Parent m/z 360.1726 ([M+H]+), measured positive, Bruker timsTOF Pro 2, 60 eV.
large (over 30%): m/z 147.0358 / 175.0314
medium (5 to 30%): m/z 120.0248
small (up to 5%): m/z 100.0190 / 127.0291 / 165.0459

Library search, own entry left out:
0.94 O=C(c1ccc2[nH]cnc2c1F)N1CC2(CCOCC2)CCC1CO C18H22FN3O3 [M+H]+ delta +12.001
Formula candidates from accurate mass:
C13H28Cl2FN5O (-0.5 ppm), C19H22FN3O3 (+2.2 ppm), C9H20F3N9O3 (+3.4 ppm), C9H26ClN9O2S (+9.6 ppm); 65 CHNOPSFCl formulas within 10 ppm
Determine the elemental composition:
C19H22FN3O3
Identify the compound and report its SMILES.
O=C(c1cc2nccnc2cc1F)N1CCC(OCC2CCCO2)CC1
